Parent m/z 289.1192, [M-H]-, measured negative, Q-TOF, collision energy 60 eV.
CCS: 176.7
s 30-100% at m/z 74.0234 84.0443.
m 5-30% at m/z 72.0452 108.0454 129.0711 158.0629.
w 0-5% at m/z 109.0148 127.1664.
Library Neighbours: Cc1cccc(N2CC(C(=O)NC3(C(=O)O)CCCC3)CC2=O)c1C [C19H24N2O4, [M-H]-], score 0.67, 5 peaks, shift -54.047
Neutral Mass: 290.1267
Formula: C15H18N2O4
Smiles: CN1C(=O)CCC(C(=O)NCC(=O)O)C1c1ccccc1
